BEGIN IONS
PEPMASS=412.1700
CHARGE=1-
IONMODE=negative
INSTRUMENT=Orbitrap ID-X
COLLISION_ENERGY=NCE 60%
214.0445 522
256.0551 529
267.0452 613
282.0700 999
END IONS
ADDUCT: [M-H]-
FORMULA: C22H27N3O3S
SMILES: COCCOC1CCC(Nc2cc(=O)n(C)c3ccc(-c4cncs4)cc23)CC1
NAME: CD38 inhibitor 1
